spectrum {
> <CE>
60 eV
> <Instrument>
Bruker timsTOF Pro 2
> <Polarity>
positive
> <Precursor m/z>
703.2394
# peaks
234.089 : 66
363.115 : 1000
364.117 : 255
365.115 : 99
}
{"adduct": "[2M+Na]+", "neutral_mass": "340.1245", "formula": "C19H20N2O2S", "name": "3-(4,5-dimethyl-2-oxo-2,3-dihydro-1,3-thiazol-3-yl)-N-(2-methylnaphthalen-1-yl)propanamide", "smiles": "c1ccc2c(NC(=O)CCn3c(C)c(C)sc3=O)c(C)ccc2c1"}
